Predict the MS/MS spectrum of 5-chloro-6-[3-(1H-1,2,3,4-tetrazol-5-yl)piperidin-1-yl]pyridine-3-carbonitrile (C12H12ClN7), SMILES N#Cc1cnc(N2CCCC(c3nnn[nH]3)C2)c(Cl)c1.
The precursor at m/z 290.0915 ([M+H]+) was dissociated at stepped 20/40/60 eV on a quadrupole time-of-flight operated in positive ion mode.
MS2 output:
Abundant, above 30% of base peak: 290.092; 245.059; 217.028; 192.033; 180.033; 166.017; 136.991 | Less abundant, 5-30%: 220.064
